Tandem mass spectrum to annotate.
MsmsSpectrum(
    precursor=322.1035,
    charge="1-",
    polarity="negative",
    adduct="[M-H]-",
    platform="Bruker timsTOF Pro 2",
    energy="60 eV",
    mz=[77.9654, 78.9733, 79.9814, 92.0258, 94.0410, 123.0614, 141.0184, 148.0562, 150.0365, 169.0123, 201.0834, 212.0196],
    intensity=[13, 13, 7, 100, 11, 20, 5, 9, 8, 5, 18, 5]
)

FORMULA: C15H18FN3O2S
SMILES: C1(C)CC(NS(=O)(=O)c2c(C)cc(F)cc2C)c2nccn21
